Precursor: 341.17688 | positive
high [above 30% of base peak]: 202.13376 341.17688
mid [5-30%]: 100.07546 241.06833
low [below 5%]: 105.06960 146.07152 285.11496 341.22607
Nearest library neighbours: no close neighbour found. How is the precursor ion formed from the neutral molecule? [M+H]+. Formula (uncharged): C19H21FN4O. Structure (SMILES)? c1ccnc2c1nc(CCNC(=O)c1ccccc1F)n2CC(C)C. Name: 2-FLUORO-N-{2-[3-(2-METHYLPROPYL)-3H-IMIDAZO[4,5-B]PYRIDIN-2-YL]ETHYL}BENZAMIDE. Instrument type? Orbitrap ID-X. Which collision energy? NCE 20%.
